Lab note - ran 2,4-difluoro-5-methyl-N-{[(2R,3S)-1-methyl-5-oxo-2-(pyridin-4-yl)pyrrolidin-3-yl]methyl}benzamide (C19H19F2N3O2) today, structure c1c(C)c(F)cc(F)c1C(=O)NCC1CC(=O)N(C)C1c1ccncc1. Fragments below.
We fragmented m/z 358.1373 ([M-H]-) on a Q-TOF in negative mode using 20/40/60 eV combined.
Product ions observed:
s, >30%: [358.138 [C19H18F2N3O2-] 127.037 [C7H5F2-] 107.031]
m, 5-30%: [230.093 [C12H12N3O2-] 87.024 [C7H3-]]
w, <5%: [230.103 116.053]
CCS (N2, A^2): 185.9
